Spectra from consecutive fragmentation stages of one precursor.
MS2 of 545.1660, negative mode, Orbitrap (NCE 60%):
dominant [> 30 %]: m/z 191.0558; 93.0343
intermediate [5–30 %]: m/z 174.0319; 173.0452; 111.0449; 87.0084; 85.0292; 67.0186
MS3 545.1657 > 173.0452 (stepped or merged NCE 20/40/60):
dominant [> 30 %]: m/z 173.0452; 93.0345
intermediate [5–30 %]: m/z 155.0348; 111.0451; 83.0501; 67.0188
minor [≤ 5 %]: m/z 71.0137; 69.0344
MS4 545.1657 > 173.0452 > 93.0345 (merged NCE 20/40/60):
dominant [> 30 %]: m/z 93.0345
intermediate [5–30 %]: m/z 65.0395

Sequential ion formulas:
C27H29O12- -(C20H20O7)-> C7H9O5- -(CH4O4)-> C6H5O-
adduct	[M-H]-
formula	C27H30O12
smiles	COc1cc(C2Oc3c(OC)cc(C=CC(=O)OC4CC(O)(C(=O)O)CC(O)C4O)cc3C2CO)ccc1O
